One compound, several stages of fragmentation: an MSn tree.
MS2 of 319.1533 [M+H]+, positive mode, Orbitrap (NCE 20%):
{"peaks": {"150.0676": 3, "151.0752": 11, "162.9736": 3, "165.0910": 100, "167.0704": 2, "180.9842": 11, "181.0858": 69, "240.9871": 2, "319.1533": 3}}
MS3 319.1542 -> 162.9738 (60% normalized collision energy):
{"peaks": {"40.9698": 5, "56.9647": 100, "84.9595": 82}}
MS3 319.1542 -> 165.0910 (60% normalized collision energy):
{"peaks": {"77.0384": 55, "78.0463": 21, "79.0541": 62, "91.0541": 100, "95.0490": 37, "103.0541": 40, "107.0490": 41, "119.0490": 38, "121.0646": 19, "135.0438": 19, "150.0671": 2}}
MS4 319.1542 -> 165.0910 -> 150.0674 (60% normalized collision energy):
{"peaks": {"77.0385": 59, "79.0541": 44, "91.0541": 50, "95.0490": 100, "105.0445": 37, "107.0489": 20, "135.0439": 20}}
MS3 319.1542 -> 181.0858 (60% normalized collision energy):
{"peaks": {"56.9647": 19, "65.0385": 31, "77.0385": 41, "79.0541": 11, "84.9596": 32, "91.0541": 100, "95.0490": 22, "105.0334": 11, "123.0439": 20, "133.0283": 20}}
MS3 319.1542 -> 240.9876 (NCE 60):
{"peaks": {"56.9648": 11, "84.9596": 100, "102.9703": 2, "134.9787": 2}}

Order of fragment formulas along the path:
C18H23O5+ -(C8H10O3)-> C10H13O2+ -(CH3)-> C9H10O2+
C18H23O5+ -(C8H10O2)-> C10H13O3+
What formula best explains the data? C18H22O5
What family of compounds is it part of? Phenylpropanoids and polyketides / Stilbenes
Which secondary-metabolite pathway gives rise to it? Shikimates and Phenylpropanoids / Stilbenoids
Give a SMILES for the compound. COc1ccc(CCc2cc(OC)c(O)c(OC)c2)cc1OC
Library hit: Chrysotoxine
List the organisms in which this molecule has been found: Dendrobium nobile, Dendrobium chryseum, Dendrobium chrysanthum and 1 more
